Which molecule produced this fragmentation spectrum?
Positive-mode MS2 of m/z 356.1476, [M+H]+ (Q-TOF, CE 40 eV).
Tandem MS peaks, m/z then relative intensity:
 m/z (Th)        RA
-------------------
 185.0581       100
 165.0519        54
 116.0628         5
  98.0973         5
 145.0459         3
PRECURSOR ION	C18H21F3NO3+
FRAGMENTS	185.0581 C10H8F3+; 98.0973 C6H12N+
FORMULA	C18H20F3NO3
SMILES	CC1CC(C(=O)O)CN(C(=O)C2(c3cccc(C(F)(F)F)c3)CC2)C1
